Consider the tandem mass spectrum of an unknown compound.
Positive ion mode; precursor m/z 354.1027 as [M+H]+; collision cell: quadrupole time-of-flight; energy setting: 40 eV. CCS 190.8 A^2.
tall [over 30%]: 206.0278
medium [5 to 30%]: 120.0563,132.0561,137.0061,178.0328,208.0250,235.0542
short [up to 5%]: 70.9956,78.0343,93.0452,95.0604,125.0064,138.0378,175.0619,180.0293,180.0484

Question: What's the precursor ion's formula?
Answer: C17H16N5O2S+
Question: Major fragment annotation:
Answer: 235.0542 C11H11N2O2S+, 206.0278 C10H8NO2S+, 180.0484 C9H10NOS+, 178.0328 C9H8NOS+, 175.0619 C8H7N4O+, 132.0561 C7H6N3+, 120.0563 C6H6N3+
Question: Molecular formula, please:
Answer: C17H15N5O2S
Question: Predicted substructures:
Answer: amide; pyridine; furan; thiazole
Question: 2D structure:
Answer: Cc1ccc(-c2nc(C)c(C(=O)NCc3nnc4ccccn34)s2)o1
Question: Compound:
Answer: 4-methyl-2-(5-methylfuran-2-yl)-N-({[1,2,4]triazolo[4,3-a]pyridin-3-yl}methyl)-1,3-thiazole-5-carboxamide
